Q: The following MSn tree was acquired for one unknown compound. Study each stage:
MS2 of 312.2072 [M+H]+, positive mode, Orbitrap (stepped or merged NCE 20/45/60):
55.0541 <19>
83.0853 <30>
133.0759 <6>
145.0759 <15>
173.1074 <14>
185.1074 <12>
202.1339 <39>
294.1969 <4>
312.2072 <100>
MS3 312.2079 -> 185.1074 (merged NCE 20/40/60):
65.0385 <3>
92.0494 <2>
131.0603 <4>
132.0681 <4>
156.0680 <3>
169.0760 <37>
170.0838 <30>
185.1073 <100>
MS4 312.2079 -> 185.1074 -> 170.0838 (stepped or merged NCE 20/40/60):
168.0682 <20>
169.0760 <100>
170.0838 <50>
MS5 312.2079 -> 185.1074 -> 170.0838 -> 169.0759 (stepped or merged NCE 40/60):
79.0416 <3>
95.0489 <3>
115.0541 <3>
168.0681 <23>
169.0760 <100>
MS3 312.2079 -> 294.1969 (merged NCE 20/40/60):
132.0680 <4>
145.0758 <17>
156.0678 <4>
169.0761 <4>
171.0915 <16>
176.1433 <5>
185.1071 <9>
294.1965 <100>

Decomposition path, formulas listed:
C19H26N3O+ -(C7H13NO)-> C12H13N2+ -(CH3)-> C11H10N2+ -(H)-> C11H9N2+
C19H26N3O+ -(H2O)-> C19H24N3+
- Which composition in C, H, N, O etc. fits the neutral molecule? C19H25N3O
- Output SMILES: O=C(C1CCCCC1)N1CCCC(c2nc3ccccc3[nH]2)C1
